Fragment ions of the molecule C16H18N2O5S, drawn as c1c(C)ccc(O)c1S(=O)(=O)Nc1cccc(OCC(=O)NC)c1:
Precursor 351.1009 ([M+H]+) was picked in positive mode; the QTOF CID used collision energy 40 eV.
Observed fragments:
peaks = {109.053: (100, "C6H7NO+"), 122.061: (38, "C7H8NO+"), 180.090: (30, "C9H12N2O2+"), 163.087: (29, "C9H11N2O+"), 135.092: (11, "C8H11N2+"), 72.045: (9, "C3H6NO+"), 92.050: (8, "C6H6N+"), 94.065: (8, "C6H8N+"), 150.056: (8, "C8H8NO2+"), 123.043: 6, 108.044: (5, "C6H6NO+"), 124.040: 5, 107.050: (5, "C7H7O+"), 134.061: (3, "C8H8NO+"), 80.049: (3, "C5H6N+"), 106.065: (2, "C7H8N+")}
